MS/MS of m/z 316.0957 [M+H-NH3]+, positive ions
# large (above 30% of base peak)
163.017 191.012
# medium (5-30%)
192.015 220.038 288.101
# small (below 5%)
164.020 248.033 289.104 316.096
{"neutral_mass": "332.1148", "formula": "C15H16F4N2O2", "precursor_ion": "C15H14F4NO2+", "fragments": "288.101 C14H14F4NO+; 220.038 C9H6F4NO+; 191.012 C8H3F4O+; 163.017 C7H3F4+", "groups": "amide; benzene ring; trifluoromethyl; aryl fluoride", "smiles": "FC(F)(F)c1cc(C(=O)N(CC(N)=O)C2CCCC2)ccc1F", "instrument": "Bruker timsTOF Pro 2", "collision_energy": "stepped 20/40/60 eV", "ccs": "173.1"}
